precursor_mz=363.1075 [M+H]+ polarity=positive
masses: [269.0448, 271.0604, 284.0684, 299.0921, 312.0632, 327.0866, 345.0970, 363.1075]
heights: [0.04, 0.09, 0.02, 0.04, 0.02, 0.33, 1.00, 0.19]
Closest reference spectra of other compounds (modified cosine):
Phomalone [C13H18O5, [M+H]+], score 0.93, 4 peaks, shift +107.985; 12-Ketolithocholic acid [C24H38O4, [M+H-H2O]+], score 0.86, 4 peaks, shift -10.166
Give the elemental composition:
C18H18O8
Elemental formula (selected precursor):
C18H19O8+
State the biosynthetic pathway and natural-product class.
Polyketides / Xanthones
Substructures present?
phenol; alcohol; methoxy; benzene ring
What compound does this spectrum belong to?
Secosterigmatocystin
Resolved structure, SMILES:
C(CO)(c1c(O)cc(OC)c2c(=O)c3c(O)cccc3oc12)C(O)CO
Known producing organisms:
Bipolaris sorokiniana, Aspergillus nidulans
MS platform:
Orbitrap ID-X
CE:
NCE 30%
